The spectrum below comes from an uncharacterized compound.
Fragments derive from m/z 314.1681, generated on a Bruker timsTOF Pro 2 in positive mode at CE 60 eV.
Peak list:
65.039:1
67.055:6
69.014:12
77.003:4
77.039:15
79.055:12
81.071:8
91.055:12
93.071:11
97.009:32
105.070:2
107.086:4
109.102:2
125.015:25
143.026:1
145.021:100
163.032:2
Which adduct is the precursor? [M+H]+. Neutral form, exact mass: 313.1602. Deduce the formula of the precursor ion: C15H22F2N3O2+. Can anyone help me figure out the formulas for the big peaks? 145.021 C5H3F2N2O+; 81.071 C6H9+; 67.055 C5H7+. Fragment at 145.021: C5H3F2N2O+. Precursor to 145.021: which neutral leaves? C10H19NO. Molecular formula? C15H21F2N3O2. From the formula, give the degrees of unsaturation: 6. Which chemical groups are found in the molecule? amide; pyrazole. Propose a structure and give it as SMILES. O=C(NC1CCOC2(CCCCC2)C1)c1cc(C(F)F)[nH]n1.
